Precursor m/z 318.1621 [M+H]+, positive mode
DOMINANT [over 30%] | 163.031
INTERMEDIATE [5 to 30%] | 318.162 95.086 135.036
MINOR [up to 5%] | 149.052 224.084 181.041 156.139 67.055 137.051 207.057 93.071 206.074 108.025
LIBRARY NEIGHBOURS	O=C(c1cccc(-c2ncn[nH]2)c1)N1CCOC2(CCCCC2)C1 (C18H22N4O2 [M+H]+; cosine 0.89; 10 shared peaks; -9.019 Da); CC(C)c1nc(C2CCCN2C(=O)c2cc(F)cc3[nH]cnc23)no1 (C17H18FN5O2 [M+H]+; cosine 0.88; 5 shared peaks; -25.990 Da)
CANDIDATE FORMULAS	C15H25FNO3P (-2.5 ppm), C17H20FN3O2 (+2.7 ppm), C8H24ClN7O4 (-9.5 ppm), C11H25ClFN3O4 (+9.7 ppm); 31 CHNOPSFCl formulas within 10 ppm
FORMULA	C17H20FN3O2
FRAGMENTS	224.084 C10H11FN3O2+, 163.031 C8H4FN2O+, 135.036 C7H4FN2+, 95.086 C7H11+
SMILES	O=C(c1cc2[nH]cnc2cc1F)N1CCOC2(CCCCC2)C1
INSTRUMENT	Bruker timsTOF Pro 2
COLLISION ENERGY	40 eV
CCS	174.9
